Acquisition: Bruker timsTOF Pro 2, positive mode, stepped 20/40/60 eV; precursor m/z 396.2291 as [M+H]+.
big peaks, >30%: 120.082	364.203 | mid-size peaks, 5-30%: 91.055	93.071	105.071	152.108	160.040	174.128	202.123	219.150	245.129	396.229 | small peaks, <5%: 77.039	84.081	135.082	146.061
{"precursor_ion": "C23H30N3O3+", "fragments": "364.203 C22H26N3O2+, 202.123 C13H16NO+, 120.082 C8H10N+, 105.071 C8H9+, 91.055 C7H7+", "diagnostic_ions": "91.055 = benzyl/tropylium, 77.039 = phenyl", "formula": "C23H29N3O3", "rdbe": "11", "name": "3-{[2-(methoxymethyl)phenyl]methyl}-1-{[4-(piperidine-1-carbonyl)phenyl]methyl}urea", "smiles": "COCc1ccccc1CNC(=O)NCc1ccc(C(=O)N2CCCCC2)cc1"}
